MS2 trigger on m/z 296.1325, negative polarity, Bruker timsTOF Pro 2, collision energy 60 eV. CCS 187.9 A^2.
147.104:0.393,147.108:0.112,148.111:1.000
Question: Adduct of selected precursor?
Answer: [M-H]-
Question: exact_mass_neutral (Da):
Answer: 297.1399
Question: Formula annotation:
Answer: C15H23NO3S
Question: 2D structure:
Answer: CC(C)(C)c1ccc(NS(=O)(=O)CC2CCCO2)cc1
